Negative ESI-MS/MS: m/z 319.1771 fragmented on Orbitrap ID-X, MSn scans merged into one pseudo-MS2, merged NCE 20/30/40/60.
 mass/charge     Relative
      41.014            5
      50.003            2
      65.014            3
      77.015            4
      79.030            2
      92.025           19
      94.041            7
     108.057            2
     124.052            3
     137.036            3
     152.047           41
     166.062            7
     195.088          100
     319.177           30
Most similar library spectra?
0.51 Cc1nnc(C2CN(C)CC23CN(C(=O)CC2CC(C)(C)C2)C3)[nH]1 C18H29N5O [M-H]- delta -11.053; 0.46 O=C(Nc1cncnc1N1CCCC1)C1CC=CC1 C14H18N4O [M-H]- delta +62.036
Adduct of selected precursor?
[M-H]-
Which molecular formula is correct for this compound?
C16H24N4O3
Major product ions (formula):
195.088 C8H11N4O2-; 152.047 C6H6N3O2-; 92.025 C4H2N3-
Name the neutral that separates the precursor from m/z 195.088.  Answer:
C8H12O
Calculate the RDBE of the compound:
7
Output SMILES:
C1CCC(CC(=O)NCCNc2ccnc(C(=O)OC)n2)CC1
